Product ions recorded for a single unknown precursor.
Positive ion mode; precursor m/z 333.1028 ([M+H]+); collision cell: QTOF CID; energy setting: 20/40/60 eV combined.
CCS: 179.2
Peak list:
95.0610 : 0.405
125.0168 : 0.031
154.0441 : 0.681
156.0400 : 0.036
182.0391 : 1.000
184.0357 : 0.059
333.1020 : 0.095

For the [M+H]+ case the neutral comes to 333.1028 - 1.0073 = 332.0955 Da.
Taking C15H16N4O3S from the 78 candidates at 10 ppm (+3.7 ppm error, RDBE 10).
Fragment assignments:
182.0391 C7H8N3OS+, loss of C8H9NO2
154.0441 C6H8N3S+, loss of C9H9NO3
125.0168 C5H5N2S+, loss of C10H12N2O3
95.0610 C5H7N2+, loss of C10H10N2O3S
Fragments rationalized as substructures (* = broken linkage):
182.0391 *C(=O)CSc1nc(C)cc(N)n1
154.0441 *CSc1nc(C)cc(N)n1
125.0168 *Sc1nc(*)cc(C)n1
95.0610 *c1cc(C)nc(*)n1
Verdict: Cc1cc(N)nc(SCC(=O)Nc2ccc3c(c2)OCCO3)n1 (formula C15H16N4O3S).
